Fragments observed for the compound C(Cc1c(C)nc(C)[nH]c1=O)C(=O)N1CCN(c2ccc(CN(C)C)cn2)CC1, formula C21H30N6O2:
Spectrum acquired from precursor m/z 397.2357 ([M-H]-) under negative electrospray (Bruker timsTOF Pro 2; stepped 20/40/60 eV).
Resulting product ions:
s, >30%: m/z 149.0723 177.0674 397.2373
m, 5-30%: m/z 135.0565 162.0442
w, <5%: m/z 219.1614
Collision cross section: 207.4
